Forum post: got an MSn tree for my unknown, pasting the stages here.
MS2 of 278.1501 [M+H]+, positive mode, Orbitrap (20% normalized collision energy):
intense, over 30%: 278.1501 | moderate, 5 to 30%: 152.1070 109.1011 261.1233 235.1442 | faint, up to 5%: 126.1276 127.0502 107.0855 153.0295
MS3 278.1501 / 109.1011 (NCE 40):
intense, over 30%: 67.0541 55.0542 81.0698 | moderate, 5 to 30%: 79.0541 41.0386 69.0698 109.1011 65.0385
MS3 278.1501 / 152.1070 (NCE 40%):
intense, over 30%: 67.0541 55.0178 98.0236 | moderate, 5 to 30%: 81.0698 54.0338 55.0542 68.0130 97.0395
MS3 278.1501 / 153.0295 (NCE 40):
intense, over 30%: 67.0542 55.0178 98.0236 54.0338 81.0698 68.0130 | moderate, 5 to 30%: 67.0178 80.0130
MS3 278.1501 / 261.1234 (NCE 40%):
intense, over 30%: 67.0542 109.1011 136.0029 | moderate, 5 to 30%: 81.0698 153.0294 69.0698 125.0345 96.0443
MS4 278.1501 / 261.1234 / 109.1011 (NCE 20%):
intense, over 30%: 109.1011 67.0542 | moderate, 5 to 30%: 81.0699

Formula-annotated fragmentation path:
C14H20N3O3+, minus C6H7N3O3 gives C8H13+
C14H20N3O3+, minus C5H6N2O2 gives C9H14NO+
C14H20N3O3+, minus C8H15N gives C6H5N2O3+
C14H20N3O3+, minus H3N gives C14H17N2O3+, minus C6H4N2O3 gives C8H13+
What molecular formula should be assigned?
C14H19N3O3
Candidate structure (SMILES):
CC1(C)CC2CN(C(=O)Cc3cc(=O)[nH]c(=O)[nH]3)CC21
